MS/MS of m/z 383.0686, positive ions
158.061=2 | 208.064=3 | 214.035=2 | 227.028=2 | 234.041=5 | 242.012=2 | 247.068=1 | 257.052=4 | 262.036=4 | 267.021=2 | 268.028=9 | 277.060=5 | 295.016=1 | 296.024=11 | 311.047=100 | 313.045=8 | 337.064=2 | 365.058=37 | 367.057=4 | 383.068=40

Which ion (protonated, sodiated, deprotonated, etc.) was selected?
[M+H]+
If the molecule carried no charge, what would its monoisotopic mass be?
382.0599
Predicted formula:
C17H13F3N2O3S
Which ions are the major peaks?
365.058 C17H12F3N2O2S+, 311.047 C14H10F3N2OS+, 296.024 C15H8N2O3S+, 277.060 C14H11F2N2S+, 257.052 C14H7F2N2O+
Enter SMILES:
COc1ccc(-c2cc(C(F)(F)F)c(C#N)c(SCCC(=O)O)n2)cc1
MS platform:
Bruker timsTOF Pro 2
CE:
stepped 20/40/60 eV
Collision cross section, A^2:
184.2
